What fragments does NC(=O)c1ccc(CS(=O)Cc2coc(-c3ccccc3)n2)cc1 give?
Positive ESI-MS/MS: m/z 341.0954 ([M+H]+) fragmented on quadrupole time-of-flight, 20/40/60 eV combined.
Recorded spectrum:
major [>30%]: m/z 103.0549 [C8H7+] 104.0514 130.0659 [C9H8N+] 158.0604 [C10H8NO+] 159.0685 [C10H9NO+]
moderate [5-30%]: m/z 77.0392 [C6H5+] 106.0657 [C7H8N+] 134.0605 [C8H8NO+] 166.0327 [C8H8NOS+] 207.0356 [C10H9NO2S+] 341.0961 [C18H17N2O3S+]
minor [<5%]: m/z 105.0340 [C7H5O+] 123.0267 [C7H7S+] 149.0060 [C8H5OS+]
